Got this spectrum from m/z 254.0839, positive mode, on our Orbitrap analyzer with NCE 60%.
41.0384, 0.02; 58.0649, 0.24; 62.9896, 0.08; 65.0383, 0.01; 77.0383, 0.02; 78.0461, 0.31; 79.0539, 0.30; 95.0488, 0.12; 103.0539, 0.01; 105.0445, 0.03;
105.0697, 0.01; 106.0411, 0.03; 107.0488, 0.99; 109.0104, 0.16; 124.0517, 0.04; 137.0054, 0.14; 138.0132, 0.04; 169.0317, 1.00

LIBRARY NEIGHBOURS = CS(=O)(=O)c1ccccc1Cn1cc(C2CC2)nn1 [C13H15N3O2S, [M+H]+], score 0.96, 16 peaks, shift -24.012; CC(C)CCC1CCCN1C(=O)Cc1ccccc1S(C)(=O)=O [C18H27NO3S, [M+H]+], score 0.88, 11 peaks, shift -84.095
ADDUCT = [M+H]+
NEUTRAL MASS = 253.0773
CANDIDATE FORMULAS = C13H8FN5 (+1.0 ppm), C9H13F2NO5 (+1.8 ppm), C12H15NO3S (-2.5 ppm); 7 CHNOPSFCl formulas within 5 ppm
FORMULA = C12H15NO3S
FRAGMENTS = 169.0317 C8H9O2S+, 109.0104 C6H5S+, 79.0539 C6H7+, 78.0461 C6H6+, 58.0649 C3H8N+
DIAGNOSTIC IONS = 77.0383 = phenyl
GROUPS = amide, sulfone, benzene ring
SMILES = CS(=O)(=O)c1ccccc1CC(=O)NC1CC1
